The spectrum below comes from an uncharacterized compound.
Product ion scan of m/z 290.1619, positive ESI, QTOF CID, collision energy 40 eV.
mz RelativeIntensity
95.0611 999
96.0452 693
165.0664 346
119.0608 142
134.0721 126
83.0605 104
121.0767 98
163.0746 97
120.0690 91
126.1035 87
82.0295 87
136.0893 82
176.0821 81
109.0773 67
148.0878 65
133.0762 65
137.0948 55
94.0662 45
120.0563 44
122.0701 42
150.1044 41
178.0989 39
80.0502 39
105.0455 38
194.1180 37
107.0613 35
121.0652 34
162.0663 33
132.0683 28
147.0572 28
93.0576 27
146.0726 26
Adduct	[M+H]+
Neutral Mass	289.1539
Formula	C14H19N5O2
Rdbe	8
Groups	lactam, secondary amine, pyrazole
Smiles	c1(CNC2CC(=O)N(C)C2c2ccnn2C)cc(C)no1
